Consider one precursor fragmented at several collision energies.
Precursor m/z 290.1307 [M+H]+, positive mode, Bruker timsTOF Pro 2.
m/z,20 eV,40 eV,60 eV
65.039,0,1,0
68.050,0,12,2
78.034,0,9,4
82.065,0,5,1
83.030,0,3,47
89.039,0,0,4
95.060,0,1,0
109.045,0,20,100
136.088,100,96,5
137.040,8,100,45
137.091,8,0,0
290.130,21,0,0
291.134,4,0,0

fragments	137.040 C8H6FO+; 109.045 C7H6F+
formula	C15H16FN3O2
smiles	Cc1ccc(C(=O)OCc2nnc(C)n2C2CC2)c(F)c1
